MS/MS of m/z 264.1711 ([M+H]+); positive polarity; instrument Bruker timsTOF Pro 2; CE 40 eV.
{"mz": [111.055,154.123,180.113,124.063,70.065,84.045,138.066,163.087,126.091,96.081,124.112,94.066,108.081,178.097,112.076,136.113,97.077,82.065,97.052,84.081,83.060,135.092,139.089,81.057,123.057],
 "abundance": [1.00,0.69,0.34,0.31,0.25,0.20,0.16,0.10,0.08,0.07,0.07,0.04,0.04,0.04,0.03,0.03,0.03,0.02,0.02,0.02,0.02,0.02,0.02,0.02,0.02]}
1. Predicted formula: C14H21N3O2
2. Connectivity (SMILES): Cc1cc(O)nc(CN2CC(C)OC3(CCC3)C2)n1
